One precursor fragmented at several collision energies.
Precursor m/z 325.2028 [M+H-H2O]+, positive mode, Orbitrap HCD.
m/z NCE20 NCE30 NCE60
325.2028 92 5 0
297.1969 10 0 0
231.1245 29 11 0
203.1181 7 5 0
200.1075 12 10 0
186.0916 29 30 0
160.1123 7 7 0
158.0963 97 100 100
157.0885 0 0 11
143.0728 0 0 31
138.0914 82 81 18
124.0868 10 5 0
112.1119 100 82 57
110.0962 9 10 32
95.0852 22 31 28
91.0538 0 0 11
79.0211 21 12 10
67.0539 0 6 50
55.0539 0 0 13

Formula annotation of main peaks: 231.1245 C12H15N4O+, 138.0914 C8H12NO+, 112.1119 C7H14N+, 110.0962 C7H12N+, 95.0852 C7H11+, 91.0538 C7H7+, 67.0539 C5H7+, 55.0539 C4H7+. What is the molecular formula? C19H26N4O2. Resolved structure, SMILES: c1cc(C)ccc1-n1nnc(CC(=O)N2CCCC2C(C)(C)O)c1C.
